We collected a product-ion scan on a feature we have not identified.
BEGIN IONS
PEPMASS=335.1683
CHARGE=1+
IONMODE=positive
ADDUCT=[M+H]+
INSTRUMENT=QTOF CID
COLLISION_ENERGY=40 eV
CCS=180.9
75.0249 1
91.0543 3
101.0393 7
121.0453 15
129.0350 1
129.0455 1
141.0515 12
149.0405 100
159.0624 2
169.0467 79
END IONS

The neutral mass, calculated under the [M+H]+ assumption, is 335.1683 - 1.0073 = 334.1610 Da.
Filtering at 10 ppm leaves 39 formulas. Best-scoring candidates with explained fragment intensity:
C17H20F2N4O +1.5 ppm, 100%
C14H21F3N4O2 -1.9 ppm, 100%
C15H25F2N2O2P -3.4 ppm, 100%
C17H23FN4S -5.2 ppm, 95%
C10H23N8O3P -6.1 ppm, 96%
Equally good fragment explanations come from C17H20F2N4O and C14H21F3N4O2. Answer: C17H20F2N4O, with +1.5 ppm error and RDBE 9.
MS2 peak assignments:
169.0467 C9H7F2O+, loss of C8H14N4
149.0405 C9H6FO+, loss of C8H15FN4
141.0515 C8H7F2+, loss of C9H14N4O
121.0453 C8H6F+, loss of C9H15FN4O
Assigned: 1-[4-(1,1-difluoroethyl)benzoyl]-3-[(1H-1,2,3-triazol-1-yl)methyl]piperidine / C17H20F2N4O / N1(C(=O)c2ccc(C(C)(F)F)cc2)CCCC(Cn2ccnn2)C1
